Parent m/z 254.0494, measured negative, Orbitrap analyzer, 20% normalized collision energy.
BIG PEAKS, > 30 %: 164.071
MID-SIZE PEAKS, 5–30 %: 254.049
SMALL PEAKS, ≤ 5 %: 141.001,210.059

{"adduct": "[M-H]-", "fragments": "164.071 C9H10NO2-", "formula": "C11H13NO4S", "name": "3-(3-Methylfuran-2-carboxamido)tetrahydrothiophene-3-carboxylic acid", "smiles": "Cc1ccoc1C(=O)NC1(C(=O)O)CCSC1"}
